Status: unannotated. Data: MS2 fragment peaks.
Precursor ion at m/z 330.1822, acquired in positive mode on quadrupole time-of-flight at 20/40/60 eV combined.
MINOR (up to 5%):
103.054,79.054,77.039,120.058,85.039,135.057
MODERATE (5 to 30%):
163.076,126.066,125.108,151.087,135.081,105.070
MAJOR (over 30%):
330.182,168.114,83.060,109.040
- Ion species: [M+H]+
- Proposed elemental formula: C18H23N3O3
- SMILES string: COc1ccc2c(c1)OCCC2NC(=O)c1c(C)n[nH]c1C(C)C
